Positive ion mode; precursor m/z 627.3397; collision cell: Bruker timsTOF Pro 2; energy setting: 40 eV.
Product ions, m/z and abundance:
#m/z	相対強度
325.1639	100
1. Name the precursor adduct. [2M+Na]+
2. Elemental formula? C16H22N4O2
